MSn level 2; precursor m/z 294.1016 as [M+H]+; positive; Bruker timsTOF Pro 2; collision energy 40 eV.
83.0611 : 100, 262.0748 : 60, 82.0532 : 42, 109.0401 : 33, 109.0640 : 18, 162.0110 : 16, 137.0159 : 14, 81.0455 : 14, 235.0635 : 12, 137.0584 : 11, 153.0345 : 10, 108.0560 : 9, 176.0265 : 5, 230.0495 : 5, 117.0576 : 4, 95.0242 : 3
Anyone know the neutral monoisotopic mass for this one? 293.0931. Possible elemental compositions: C12H21ClNO3P (-1.5 ppm), C20H11N3 (-3.3 ppm), C8H18ClF2N3O4 (-3.6 ppm), C14H16ClN3O2 (+4.2 ppm), C11H20Cl2F3N (+6.3 ppm); 37 CHNOPSFCl formulas within 10 ppm. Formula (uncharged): C14H16ClN3O2. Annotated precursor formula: C14H17ClN3O2+. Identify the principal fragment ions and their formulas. 262.0748 C13H13ClN3O+; 162.0110 C9H5ClN+; 109.0401 C5H5N2O+; 83.0611 C4H7N2+; 82.0532 C4H6N2+. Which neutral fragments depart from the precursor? CH4O (methanol) to 262.0748. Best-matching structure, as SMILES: COC(CNC(=O)c1cncn1C)c1ccc(Cl)cc1.
